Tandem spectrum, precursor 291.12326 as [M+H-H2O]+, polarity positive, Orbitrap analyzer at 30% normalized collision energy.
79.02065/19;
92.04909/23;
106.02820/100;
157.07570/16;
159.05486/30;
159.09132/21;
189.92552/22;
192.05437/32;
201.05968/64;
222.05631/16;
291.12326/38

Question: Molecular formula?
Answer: C17H16N4O2
Question: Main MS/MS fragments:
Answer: 159.09132 C10H11N2+, 157.07570 C10H9N2+, 106.02820 C6H4NO+
Question: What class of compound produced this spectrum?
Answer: Azoles / Pyrazoles
Question: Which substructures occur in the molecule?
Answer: amide; benzene ring; pyridine; pyrazole
Question: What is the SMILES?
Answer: Cc1c(NC(=O)c2cccnc2)c(=O)n(-c2ccccc2)n1C
Question: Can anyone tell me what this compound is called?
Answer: nifenazone
